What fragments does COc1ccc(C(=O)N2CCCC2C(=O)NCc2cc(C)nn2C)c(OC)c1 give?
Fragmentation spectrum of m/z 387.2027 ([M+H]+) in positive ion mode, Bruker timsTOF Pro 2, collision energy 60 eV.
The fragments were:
[77.0394,7][C6H5+] [92.0263,3] [107.0134,7][C6H3O2+] [107.0499,4][C7H7O+] [109.0656,3][C7H9O+] [109.0770,2][C6H9N2+] [122.0369,24] [135.0448,9][C8H7O2+] [150.0321,12] [165.0553,100][C9H9O3+]
Ion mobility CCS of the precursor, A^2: 189.4
